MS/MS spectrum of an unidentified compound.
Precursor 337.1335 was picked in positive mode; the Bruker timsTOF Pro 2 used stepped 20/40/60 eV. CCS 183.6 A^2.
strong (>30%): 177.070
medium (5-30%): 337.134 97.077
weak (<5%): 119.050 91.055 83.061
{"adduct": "[M+H]+", "formula": "C15H20N4O3S", "groups": "tertiary amine, sulfonamide, benzene ring, piperazine", "smiles": "Cc1cccc(-c2nc(CN3CCN(S(C)(=O)=O)CC3)no2)c1"}
